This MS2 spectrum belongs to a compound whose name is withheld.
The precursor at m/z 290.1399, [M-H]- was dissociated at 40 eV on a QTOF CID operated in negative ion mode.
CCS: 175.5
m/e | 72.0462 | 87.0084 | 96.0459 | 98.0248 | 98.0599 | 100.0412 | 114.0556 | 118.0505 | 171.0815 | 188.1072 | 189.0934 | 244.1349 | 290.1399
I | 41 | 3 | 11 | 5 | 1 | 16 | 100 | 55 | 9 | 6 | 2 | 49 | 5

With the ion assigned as [M-H]-, the free molecule has mass 290.1399 + 1.0073 = 291.1472.
Formula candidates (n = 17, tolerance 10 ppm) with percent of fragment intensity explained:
C16H21NO4 +0.4 ppm, 100%
C9H21N7O2S -1.9 ppm, 98%
C10H22N5O3P +4.0 ppm, 100%
C9H18FN7O3 +5.7 ppm, 100%
Equal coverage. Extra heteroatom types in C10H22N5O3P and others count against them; C16H21NO4 stands (+0.4 ppm, RDBE 7).
Explained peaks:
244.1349 C15H18NO2-, loss of formic acid (or H2O + CO) (CH2O2)
188.1072 C12H14NO-, loss of C4H6O3
171.0815 C12H11O-, loss of C4H9NO3
118.0505 C4H8NO3-, loss of C12H12O
114.0556 C5H8NO2-, loss of C11H12O2
100.0412 C4H6NO2-, loss of C12H14O2
98.0248 C4H4NO2-, loss of C12H16O2
96.0459 C5H6NO-, loss of C11H14O3
72.0462 C3H6NO-, loss of C13H14O3
Fragmentation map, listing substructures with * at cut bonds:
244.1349 *C(C)(O)CNC(=O)CC1CCc2ccccc2C1
188.1072 *NC(=O)CC1CCc2ccccc2C1
171.0815 *C(=O)CC1CCc2ccccc2C1
118.0505 *NCC(C)(O)C(=O)O
Note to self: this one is CC(O)(CNC(=O)CC1CCc2ccccc2C1)C(=O)O, C16H21NO4.
